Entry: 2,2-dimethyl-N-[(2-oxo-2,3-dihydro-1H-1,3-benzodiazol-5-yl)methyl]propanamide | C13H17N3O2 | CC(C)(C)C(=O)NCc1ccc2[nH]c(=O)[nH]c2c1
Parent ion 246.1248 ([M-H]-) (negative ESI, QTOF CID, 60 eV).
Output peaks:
n,m/z,intensidad
1,117.0454,1.00
2,100.0757,0.43
3,145.0424,0.24
4,90.0354,0.09
5,145.0512,0.06
Ion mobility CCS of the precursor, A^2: 169.1
